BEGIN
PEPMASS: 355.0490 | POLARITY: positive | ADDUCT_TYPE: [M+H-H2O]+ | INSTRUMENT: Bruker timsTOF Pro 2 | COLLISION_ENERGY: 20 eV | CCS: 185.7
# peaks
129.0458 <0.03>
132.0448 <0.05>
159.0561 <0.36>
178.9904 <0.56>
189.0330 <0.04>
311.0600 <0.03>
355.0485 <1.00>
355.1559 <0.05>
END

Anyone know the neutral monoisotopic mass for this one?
372.0513
Q: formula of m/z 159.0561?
C9H7N2O+
Lost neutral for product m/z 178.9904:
C9H8N2O2
Molecular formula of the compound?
C18H13ClN2O5
What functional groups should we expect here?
ester, amide, benzene ring, furan, aryl chloride
Predicted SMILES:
NC(=O)c1ccccc1NC(=O)COC(=O)c1cc2cc(Cl)ccc2o1
